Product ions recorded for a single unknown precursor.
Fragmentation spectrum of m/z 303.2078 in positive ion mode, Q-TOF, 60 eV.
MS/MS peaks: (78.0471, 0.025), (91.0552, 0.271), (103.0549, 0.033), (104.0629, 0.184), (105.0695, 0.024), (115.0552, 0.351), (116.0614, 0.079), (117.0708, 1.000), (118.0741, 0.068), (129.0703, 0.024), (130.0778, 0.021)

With [M+H]+ as the ion type, we get M = 303.2078 - 1.0073 = 302.2005.
10 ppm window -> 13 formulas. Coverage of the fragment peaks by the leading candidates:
C18H26N2O2 +3.6 ppm, 95%
C11H23FN8O +8.7 ppm, 27%
C23H26 -9.7 ppm, 92%
The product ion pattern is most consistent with C18H26N2O2 (mass error +3.6 ppm, RDBE 7).
With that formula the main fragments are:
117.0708 C9H9+, loss of C9H18N2O2
115.0552 C9H7+, loss of C9H20N2O2
104.0629 C8H8+, loss of C10H19N2O2
103.0549 C8H7+, loss of C10H20N2O2
91.0552 C7H7+, loss of C11H20N2O2; benzyl/tropylium
Structural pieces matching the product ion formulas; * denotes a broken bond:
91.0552 *Cc1ccc(*)cc1
Pretty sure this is C(N)(=O)CC1(O)CCCN(Cc2ccc(C3CCC3)cc2)C1 - formula checks out as C18H26N2O2.
